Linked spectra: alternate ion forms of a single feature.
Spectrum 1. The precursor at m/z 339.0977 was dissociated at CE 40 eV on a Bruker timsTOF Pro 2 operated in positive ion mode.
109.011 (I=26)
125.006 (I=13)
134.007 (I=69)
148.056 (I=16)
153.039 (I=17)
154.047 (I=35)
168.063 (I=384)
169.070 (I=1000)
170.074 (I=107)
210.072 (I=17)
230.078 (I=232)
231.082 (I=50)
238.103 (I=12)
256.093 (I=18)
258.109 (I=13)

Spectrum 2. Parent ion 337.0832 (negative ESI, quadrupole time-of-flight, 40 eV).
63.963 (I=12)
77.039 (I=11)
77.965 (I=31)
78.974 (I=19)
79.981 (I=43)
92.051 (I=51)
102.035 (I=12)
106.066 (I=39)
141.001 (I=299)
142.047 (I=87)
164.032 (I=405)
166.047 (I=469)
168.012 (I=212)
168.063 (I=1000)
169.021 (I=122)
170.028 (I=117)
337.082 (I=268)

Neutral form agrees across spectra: 338.0904 from 339.0977 as [M+H]+, 338.0905 from 337.0832 as [M-H]-.
FORMULA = C16H16F2N2O2S
FRAGMENTS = from the [M+H]+ precursor, 230.078 C14H10F2N+, 168.063 C9H8F2N+, 154.047 C8H6F2N+
SMILES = NS(=O)(=O)c1ccccc1CN1CCCc2cc(F)c(F)cc21
